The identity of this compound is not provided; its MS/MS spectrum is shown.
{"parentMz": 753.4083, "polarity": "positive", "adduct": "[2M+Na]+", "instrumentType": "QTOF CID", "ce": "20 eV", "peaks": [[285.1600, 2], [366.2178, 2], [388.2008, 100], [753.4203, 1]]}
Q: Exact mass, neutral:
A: 365.2103
Q: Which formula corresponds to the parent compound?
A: C22H27N3O2
Q: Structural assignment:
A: COc1ccc2[nH]cc(CC(=O)N3CCCCCC3c3cccn3C)c2c1
